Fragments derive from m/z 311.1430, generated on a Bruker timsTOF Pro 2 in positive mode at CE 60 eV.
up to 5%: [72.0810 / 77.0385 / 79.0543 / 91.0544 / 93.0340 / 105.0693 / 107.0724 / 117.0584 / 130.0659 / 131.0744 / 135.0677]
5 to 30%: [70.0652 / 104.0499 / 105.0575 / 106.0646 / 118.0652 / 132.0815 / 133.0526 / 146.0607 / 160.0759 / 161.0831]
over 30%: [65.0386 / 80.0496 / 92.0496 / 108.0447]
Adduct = [M+H]+
Formula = C15H22N2O3S
Smiles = C1CCN(S(=O)(=O)c2ccc(NC(=O)CC(C)C)cc2)C1
